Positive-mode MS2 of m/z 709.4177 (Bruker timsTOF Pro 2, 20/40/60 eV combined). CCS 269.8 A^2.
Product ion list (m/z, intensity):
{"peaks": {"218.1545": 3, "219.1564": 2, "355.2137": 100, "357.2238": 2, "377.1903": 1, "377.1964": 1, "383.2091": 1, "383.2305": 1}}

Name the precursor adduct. [2M+H]+. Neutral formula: C20H26N4O2. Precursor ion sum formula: C40H53N8O4+. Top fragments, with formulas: 355.2137 C20H27N4O2+, 218.1545 C14H20NO+. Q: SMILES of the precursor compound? COc1ccccc1C1CCC(C)CN1C(=O)C1CCc2nncn2C1.
